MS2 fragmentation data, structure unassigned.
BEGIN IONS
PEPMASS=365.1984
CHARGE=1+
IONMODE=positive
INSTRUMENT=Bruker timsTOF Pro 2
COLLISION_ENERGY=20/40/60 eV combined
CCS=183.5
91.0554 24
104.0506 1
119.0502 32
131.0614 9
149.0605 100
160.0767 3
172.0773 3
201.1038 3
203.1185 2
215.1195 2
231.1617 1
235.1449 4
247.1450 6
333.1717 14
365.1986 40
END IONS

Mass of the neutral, [M+H]+ basis: 365.1984 - 1.0073 = 364.1911 Da
My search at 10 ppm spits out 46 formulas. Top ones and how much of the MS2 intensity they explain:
C18H25FN4O3 +0.2 ppm, 100%
C19H29N2O3P -1.3 ppm, 100%
C20H29ClN2O2 -1.7 ppm, 100%
C21H24N4O2 +3.3 ppm, 100%
Candidate C21H24N4O2 preferred (+3.3 ppm, RDBE 12); candidates such as C18H25FN4O3 achieve the same coverage only with more heteroatom kinds.
Main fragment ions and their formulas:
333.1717 C20H21N4O+, loss of methanol (CH4O)
247.1450 C14H19N2O2+, loss of C7H6N2
235.1449 C13H19N2O2+, loss of C8H6N2
149.0605 C9H9O2+, loss of C12H16N4
131.0614 C8H7N2+, loss of C13H18N2O2
119.0502 C8H7O+, loss of C13H18N4O
91.0554 C7H7+, loss of C14H18N4O2; benzyl/tropylium
Fragment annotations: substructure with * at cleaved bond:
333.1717 *Cc1ccccc1C(=O)N1CCN(Cc2nc3ccccc3[nH]2)CC1
247.1450 *CN1CCN(C(=O)c2ccccc2COC)CC1
235.1449 *N1CCN(C(=O)c2ccccc2COC)CC1
149.0605 *C(=O)c1ccccc1COC
Annotation: COCc1ccccc1C(=O)N1CCN(Cc2nc3ccccc3[nH]2)CC1, C21H24N4O2
